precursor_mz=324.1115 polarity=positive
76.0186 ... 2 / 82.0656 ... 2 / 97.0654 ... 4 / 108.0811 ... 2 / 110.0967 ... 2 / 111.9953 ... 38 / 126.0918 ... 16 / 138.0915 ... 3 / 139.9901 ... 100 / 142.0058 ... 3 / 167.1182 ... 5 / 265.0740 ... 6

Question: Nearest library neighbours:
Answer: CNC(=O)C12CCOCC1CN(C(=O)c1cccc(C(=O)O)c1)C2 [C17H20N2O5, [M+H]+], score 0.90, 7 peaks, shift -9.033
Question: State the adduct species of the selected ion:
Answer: [M+H]+
Question: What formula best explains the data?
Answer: C15H18ClN3O3
Question: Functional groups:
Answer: amide; pyridine; pyrrolidine; aryl chloride
Question: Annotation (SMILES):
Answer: CNC(=O)C12CCOCC1CN(C(=O)c1cncc(Cl)c1)C2
Question: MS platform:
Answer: Bruker timsTOF Pro 2
Question: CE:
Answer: 40 eV
Question: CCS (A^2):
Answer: 178.2
